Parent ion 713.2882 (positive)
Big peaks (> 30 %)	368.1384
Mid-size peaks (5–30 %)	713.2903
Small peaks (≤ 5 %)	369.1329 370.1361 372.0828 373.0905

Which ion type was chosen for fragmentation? [2M+Na]+. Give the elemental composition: C18H20FN3O3. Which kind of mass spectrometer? Bruker timsTOF Pro 2. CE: 20 eV. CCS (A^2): 247.9.
